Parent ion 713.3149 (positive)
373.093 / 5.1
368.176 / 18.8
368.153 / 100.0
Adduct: [2M+Na]+
Formula: C17H23N5OS
Fragments: 368.153 C17H23N5NaOS+
Rdbe: 9
Instrument: Bruker timsTOF Pro 2
Collision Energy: 40 eV
Ccs: 258.2
